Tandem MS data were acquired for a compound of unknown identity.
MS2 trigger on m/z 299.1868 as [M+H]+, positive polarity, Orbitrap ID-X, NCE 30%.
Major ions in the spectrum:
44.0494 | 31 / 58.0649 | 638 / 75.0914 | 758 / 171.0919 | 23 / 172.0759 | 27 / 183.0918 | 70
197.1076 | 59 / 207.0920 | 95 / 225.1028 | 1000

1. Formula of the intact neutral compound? C17H22N4O
2. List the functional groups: amide; primary amine; tertiary amine; benzene ring
3. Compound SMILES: C=CC(=O)Nc1cccc(-c2c[nH]cc2CN(C)CCN)c1
